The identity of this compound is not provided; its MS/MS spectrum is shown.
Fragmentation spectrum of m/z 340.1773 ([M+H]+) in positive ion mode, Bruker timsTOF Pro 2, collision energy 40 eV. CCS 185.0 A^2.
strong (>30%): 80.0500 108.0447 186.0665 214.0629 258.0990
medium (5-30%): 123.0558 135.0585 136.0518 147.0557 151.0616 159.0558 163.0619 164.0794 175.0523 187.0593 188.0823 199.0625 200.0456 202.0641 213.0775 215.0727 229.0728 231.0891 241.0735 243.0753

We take [M+H]+, so the intact neutral weighs 340.1773 - 1.0073 = 339.1700 Da.
The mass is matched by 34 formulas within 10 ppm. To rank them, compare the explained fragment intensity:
C18H21N5O2 +1.5 ppm, 89%
C13H24F3N5S -1.3 ppm, 82%
C16H26N3O3P -3.4 ppm, 81%
C16H20F3N5 +8.7 ppm, 80%
Final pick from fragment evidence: C18H21N5O2, at +1.5 ppm, RDBE 11.
Annotated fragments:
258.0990 C12H12N5O2+, loss of C6H10
163.0619 C7H7N4O+, loss of C11H15NO
151.0616 C6H7N4O+, loss of C12H15NO
147.0557 C8H7N2O+, loss of C10H15N3O
123.0558 C6H7N2O+, loss of C12H15N3O
108.0447 C6H6NO+, loss of C12H16N4O
80.0500 C5H6N+, loss of C13H16N4O2
Assign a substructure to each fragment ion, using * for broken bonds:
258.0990 *Oc1cc(CNc2ncnc3onc(C)c23)ccn1
163.0619 *CNc1ncnc2onc(C)c12
151.0616 *Nc1ncnc2onc(C)c12
123.0558 *NCc1ccnc(O*)c1
ID: Cc1noc2ncnc(NCc3ccnc(OC4CCCCC4)c3)c12  FORMULA: C18H21N5O2
